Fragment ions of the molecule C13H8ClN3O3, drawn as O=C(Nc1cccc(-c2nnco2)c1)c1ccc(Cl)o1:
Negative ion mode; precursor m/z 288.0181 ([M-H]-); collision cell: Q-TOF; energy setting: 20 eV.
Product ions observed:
288.018 100 C13H7ClN3O3-
252.042 68 C13H6N3O3-
245.012 80
209.035 18
186.031 17 C9H4N3O2-
184.051 12
160.052 5 C8H6N3O-
143.024 4 C8H3N2O-
65.004 7 C4HO-
CCS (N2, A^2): 165.1
